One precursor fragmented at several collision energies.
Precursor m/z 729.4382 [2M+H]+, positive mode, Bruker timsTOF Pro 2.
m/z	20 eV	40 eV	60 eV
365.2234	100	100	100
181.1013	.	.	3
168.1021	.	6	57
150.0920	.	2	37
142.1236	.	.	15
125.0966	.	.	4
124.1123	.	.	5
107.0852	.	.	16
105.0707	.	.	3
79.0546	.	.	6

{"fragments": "365.2234 C23H29N2O2+; 168.1021 C9H14NO2+; 150.0920 C9H12NO+; 142.1236 C8H16NO+; 107.0852 C8H11+", "formula": "C23H28N2O2", "smiles": "O=C(NCCc1cccc(-c2ccccc2)c1)N1CC2CCC1C(CO)C2", "name": "N-(2-{[1,1'-biphenyl]-3-yl}ethyl)-6-(hydroxymethyl)-2-azabicyclo[2.2.2]octane-2-carboxamide"}
